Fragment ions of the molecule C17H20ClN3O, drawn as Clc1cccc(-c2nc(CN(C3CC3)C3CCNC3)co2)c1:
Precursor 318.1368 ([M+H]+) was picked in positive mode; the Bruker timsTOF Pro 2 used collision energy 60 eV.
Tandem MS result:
mz,intensity,formula
68.049,10,C4H6N+
70.065,3,C4H8N+
75.023,10,C6H3+
83.060,6,C4H7N2+
97.076,6,C5H9N2+
101.039,57,
102.046,81,
111.000,8,C6H4Cl+
128.050,5,C9H6N+
129.044,4,C8H5N2+
129.057,4,C9H7N+
137.016,100,
164.027,10,C9H7ClN+
CCS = 175.3
